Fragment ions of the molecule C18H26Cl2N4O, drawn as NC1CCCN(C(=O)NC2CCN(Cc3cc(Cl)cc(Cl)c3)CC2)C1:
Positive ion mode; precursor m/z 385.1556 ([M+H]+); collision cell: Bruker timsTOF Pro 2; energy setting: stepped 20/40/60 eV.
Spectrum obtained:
[84.082, 11 (C5H10N+); 101.108, 17 (C5H13N2+); 123.000, 2 (C7H4Cl+); 158.977, 69 (C7H5Cl2+); 240.034, 3 (C12H12Cl2N+); 242.051, 22 (C12H14Cl2N+); 285.056, 100 (C13H15Cl2N2O+); 385.157, 23 (C18H27Cl2N4O+)]
Collision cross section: 189.5
